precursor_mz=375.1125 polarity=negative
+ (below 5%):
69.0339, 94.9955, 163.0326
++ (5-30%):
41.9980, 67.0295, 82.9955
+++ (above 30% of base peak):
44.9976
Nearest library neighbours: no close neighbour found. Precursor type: [M+HCOO]-. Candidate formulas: C15H20ClFN2O3 (-1.1 ppm), C16H18N4O2S (-2.3 ppm), C14H12F2N8 (-3.0 ppm), C17H24Cl2O2 (-3.1 ppm), C9H23N4O5PS (+4.9 ppm); 31 CHNOPSFCl formulas within 5 ppm. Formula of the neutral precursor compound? C16H18N4O2S. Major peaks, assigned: 82.9955 C4H3S-; 67.0295 C3H3N2-; 41.9980 CNO-. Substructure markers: 41.9980 = cyanate. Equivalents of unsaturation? 10. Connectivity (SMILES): Cc1noc(C)c1CC(=O)NCC(c1cccs1)n1cccn1. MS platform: Orbitrap ID-X. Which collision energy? 60% (normalized).
